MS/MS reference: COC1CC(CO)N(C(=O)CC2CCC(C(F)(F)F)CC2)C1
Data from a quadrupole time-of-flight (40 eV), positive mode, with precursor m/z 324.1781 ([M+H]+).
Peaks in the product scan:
strong (>30%): 132.1023 [C6H14NO2+] 145.0830 [C8H11F2+] 100.0760 [C5H10NO+] 125.0768
medium (5-30%): 82.0656 [C5H8N+] 114.0916 [C6H12NO+] 165.0890 [C8H12F3+] 306.1668 [C15H23F3NO2+]
